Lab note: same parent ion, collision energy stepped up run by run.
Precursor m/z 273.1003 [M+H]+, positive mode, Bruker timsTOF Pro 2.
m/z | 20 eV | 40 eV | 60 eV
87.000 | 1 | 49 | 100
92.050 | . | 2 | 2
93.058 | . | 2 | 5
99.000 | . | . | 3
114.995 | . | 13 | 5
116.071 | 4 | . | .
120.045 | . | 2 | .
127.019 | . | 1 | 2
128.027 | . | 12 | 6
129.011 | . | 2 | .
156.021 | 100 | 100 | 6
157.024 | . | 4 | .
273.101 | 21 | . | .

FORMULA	C12H17ClN2O3
SMILES	C(c1cnc(OC)c(Cl)c1)N1CC(O)CC1CO
